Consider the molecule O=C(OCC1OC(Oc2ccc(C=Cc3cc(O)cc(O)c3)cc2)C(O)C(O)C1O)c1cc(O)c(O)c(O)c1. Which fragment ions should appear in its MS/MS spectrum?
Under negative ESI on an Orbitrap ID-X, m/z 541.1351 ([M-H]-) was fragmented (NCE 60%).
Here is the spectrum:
71.0132 3
107.0132 4
123.0081 19
124.0159 13
125.0237 56
141.0186 5
151.0029 14
168.0056 5
169.0133 100
185.0598 5
227.0704 57
313.0554 6
